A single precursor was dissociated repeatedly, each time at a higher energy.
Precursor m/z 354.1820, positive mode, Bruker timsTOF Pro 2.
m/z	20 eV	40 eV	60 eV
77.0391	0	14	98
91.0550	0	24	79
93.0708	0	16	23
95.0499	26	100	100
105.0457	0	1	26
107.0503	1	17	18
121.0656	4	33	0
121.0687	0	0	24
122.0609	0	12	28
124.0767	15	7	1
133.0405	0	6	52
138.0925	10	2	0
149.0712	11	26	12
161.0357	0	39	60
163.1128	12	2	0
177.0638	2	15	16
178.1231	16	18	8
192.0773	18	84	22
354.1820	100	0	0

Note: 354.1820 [C20H24N3O3+] is the top peak at low CE, replaced by 95.0499 [C6H7O+] once the energy is high.
Adduct	[M+H]+
Fragments	192.0773 C9H10N3O2+, 178.1231 C11H16NO+, 163.1128 C11H15O+, 161.0357 C8H5N2O2+, 149.0712 C8H9N2O+, 138.0925 C8H12NO+, 133.0405 C7H5N2O+, 124.0767 C7H10NO+
Formula	C20H23N3O3
Smiles	c1(C)noc2nc(C)cc(C(=O)N3CCCCCC3c3ccc(C)o3)c12
